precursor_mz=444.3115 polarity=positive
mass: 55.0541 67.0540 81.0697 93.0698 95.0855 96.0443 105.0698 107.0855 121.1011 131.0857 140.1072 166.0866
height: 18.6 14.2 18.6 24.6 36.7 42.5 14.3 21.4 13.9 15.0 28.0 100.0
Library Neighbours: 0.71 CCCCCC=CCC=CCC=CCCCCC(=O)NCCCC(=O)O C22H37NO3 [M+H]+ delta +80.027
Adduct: [M+H]+
Neutral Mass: 443.3036
Candidate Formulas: C27H41NO4 (+1.5 ppm), C17H42FN7O3S (-2.6 ppm), C25H46FNS2 (-3.0 ppm), C21H43F2NO6 (-3.7 ppm); 20 CHNOPSFCl formulas within 5 ppm
Formula: C27H41NO4
Precursor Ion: C27H42NO4+
Fragments: 107.0855 C8H11+, 96.0443 C5H6NO+, 81.0697 C6H9+, 67.0540 C5H7+, 55.0541 C4H7+
Smiles: CC1=CC2C=C(C)C(C)C3C(CC(C)C)NC(=O)C23C(=O)CCC2OC(C)(C)OC2CC1
Instrument: Orbitrap ID-X
Collision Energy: 60% (normalized)
